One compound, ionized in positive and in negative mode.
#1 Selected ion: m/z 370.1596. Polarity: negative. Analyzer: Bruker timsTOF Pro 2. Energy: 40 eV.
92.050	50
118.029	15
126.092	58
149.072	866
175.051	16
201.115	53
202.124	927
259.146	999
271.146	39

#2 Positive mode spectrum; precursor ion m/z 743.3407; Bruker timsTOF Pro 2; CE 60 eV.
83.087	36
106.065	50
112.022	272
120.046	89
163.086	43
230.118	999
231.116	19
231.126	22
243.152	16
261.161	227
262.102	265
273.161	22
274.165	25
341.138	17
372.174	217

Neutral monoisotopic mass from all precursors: 371.1669 from 370.1596 as [M-H]-; 371.1667 from 743.3407 as [2M+H]+.
- Best-fit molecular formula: C20H25N3O2S
- Annotate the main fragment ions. from the [2M+H]+ precursor, 372.174 C20H26N3O2S+, 262.102 C13H16N3OS+, 261.161 C15H21N2O2+, 230.118 C14H16NO2+, 112.022 C5H6NS+
- State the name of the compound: 3-cyclohexaneamido-N-methyl-N-[(2-methyl-1,3-thiazol-5-yl)methyl]benzamide
- Annotated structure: Cc1ncc(CN(C)C(=O)c2cccc(NC(=O)C3CCCCC3)c2)s1
